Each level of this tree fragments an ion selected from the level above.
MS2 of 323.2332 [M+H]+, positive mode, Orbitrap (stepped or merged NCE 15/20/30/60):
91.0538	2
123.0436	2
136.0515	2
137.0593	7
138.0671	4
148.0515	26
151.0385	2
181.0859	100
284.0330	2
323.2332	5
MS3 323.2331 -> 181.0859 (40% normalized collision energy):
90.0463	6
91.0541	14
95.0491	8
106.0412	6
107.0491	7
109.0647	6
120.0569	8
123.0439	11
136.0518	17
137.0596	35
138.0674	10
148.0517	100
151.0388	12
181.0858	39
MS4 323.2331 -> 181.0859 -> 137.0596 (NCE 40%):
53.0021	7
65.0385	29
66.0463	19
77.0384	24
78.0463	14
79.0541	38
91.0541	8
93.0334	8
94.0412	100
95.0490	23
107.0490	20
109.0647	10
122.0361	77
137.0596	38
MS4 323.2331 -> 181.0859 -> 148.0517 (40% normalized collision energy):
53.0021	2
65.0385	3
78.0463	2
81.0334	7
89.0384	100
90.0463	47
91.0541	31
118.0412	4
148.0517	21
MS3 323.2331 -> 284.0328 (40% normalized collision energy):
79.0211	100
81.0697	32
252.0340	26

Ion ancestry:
C18H31N2O3+ -(C8H18N2)-> C10H13O3+ -(C2H4O)-> C8H9O2+
C18H31N2O3+ -(C8H18N2)-> C10H13O3+ -(CH5O)-> C9H8O2+
C18H31N2O3+ -(H25N)-> C18H6NO3+
1. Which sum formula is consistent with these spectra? C18H30N2O3
2. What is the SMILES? CCC(C)N1CCN(Cc2cc(OC)c(OC)c(OC)c2)CC1
